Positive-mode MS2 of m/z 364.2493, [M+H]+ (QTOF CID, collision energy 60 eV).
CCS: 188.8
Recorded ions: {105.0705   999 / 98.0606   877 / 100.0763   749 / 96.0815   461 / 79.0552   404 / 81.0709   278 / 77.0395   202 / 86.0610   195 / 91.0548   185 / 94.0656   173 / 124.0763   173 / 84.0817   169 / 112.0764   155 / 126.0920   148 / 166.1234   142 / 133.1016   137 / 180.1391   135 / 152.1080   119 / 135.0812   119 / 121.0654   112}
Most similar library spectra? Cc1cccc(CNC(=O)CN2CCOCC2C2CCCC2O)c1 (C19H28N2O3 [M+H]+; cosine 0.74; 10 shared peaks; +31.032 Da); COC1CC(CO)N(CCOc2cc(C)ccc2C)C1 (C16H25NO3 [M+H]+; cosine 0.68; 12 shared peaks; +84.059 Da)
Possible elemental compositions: C22H29N5 (-0.7 ppm), C21H33NO4 (+2.9 ppm), C19H35F2NOS (+3.5 ppm), C15H34N5O3P (+5.8 ppm), C18H37NO4S (-6.3 ppm); 18 CHNOPSFCl formulas within 10 ppm
Which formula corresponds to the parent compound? C21H33NO4
Annotate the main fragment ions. 105.0705 C8H9+; 100.0763 C5H10NO+; 98.0606 C5H8NO+; 96.0815 C6H10N+; 79.0552 C6H7+
Which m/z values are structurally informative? 100.0763 = methylene-morpholinium, 77.0395 = phenyl
Structure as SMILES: Cc1cccc(C)c1OCC(O)CN1CCOCC1C1CCCCC1O
